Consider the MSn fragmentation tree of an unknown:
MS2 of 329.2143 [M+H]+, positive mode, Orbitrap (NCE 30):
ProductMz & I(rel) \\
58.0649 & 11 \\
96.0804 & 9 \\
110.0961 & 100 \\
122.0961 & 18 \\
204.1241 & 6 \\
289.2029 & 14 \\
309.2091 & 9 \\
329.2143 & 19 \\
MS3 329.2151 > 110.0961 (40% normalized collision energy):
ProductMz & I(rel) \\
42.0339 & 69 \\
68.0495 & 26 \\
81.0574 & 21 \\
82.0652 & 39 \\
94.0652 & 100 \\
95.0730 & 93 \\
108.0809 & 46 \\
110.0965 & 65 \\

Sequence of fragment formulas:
C16H27F2N4O+ -(C9H15F2N3O)-> C7H12N+
Determine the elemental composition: C16H26F2N4O
Suggested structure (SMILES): Cc1nn(C(F)F)c(C)c1CC(=O)NCCC1CCN(C)CC1
